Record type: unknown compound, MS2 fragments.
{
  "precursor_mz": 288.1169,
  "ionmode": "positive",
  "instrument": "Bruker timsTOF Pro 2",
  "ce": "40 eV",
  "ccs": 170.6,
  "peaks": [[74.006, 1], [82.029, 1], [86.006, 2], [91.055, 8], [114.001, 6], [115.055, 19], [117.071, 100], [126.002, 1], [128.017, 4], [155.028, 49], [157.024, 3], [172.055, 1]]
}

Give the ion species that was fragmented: [M+H]+. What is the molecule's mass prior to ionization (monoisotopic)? 287.1092. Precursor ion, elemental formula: C15H18N3OS+. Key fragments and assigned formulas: 155.028 C6H7N2OS+, 128.017 C5H6NOS+, 117.071 C9H9+, 115.055 C9H7+, 91.055 C7H7+. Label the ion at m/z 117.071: C9H9+. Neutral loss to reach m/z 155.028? C9H11N. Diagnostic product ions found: 91.055 = benzyl/tropylium. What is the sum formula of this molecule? C15H17N3OS. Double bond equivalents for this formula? 9. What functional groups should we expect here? amide, aniline nitrogen, benzene ring. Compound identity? N-(2,3-dihydro-1H-inden-1-yl)-3-methyl-5-(methylamino)-1,2-thiazole-4-carboxamide. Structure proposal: CNc1snc(C)c1C(=O)NC1CCc2ccccc21.
